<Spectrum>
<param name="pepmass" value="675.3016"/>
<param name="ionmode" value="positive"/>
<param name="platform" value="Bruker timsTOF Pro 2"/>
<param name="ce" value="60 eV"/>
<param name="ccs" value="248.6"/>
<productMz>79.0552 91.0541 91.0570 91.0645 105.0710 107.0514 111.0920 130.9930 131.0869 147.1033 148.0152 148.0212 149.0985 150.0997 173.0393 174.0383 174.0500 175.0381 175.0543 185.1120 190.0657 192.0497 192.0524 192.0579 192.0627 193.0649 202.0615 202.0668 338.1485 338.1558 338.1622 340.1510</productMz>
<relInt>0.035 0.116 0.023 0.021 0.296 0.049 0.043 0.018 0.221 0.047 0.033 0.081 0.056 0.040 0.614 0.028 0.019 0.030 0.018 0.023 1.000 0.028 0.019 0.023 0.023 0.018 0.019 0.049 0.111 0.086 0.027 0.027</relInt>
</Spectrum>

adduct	[2M+H]+
neutral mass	337.1460
formula	C16H23N3O3S
fragments	131.0869 C10H11+, 105.0710 C8H9+, 91.0541 C7H7+
smiles	CC(c1ccccc1)C(CO)NS(=O)(=O)c1cn(C(C)C)cn1
